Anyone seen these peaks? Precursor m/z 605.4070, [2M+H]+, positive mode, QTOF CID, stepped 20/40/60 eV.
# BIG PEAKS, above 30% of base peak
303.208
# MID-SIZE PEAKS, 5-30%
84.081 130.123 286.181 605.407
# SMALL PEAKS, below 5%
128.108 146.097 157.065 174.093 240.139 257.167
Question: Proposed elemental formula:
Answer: C18H26N2O2
Question: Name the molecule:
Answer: 1-(3-ethoxypiperidin-1-yl)-2-(1,2,3,4-tetrahydroisoquinolin-5-yl)ethan-1-one
Question: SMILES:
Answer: CCOC1CCCN(C(=O)Cc2cccc3c2CCNC3)C1
